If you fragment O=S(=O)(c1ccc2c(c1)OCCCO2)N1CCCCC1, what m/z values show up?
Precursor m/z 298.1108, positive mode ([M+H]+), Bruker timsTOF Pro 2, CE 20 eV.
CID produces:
# >30%
213.0221, 298.1115
# 5-30%
149.0609, 84.0816, 165.0561, 177.0672
# <5%
167.0716
